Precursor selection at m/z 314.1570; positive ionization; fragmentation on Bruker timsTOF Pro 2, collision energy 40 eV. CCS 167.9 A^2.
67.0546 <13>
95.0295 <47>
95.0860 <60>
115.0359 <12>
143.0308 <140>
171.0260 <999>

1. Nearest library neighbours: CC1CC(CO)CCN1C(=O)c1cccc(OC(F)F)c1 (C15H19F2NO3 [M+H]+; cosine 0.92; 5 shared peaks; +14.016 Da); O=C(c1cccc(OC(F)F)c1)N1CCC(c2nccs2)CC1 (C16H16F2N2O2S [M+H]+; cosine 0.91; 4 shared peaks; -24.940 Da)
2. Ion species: [M+H]+
3. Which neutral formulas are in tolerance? C19H23NOS (-1.0 ppm), C16H21F2NO3 (+2.5 ppm), C9H24FN7S2 (-6.8 ppm); 28 CHNOPSFCl formulas within 10 ppm
4. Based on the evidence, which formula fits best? C16H21F2NO3
5. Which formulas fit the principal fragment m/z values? 171.0260 C8H5F2O2+; 143.0308 C7H5F2O+; 95.0860 C7H11+; 95.0295 C6H4F+
6. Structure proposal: COC1(C)CCCN(C(=O)c2cccc(OC(F)F)c2)CC1
